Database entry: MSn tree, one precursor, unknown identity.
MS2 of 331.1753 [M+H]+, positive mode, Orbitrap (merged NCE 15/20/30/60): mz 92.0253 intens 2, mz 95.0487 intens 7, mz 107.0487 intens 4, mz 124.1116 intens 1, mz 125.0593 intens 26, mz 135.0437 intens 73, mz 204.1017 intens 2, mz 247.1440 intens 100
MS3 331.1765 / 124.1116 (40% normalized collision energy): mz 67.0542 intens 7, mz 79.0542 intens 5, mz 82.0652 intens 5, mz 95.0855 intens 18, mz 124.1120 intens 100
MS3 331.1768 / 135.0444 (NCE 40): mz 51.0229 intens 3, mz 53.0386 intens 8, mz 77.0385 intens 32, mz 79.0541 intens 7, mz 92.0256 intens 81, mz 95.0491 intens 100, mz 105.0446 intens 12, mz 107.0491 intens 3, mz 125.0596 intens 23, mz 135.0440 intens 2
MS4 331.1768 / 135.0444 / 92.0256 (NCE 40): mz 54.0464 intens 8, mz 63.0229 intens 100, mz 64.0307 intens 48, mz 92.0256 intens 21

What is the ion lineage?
C17H23N4O3+, minus C9H16N4O gives C8H7O2+, minus C2H3O gives C6H4O+
Question: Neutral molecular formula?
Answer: C17H22N4O3
Question: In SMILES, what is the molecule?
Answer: c1(C(=O)N2CCN(C(C)c3nc(C)no3)CC2)cccc(OC)c1
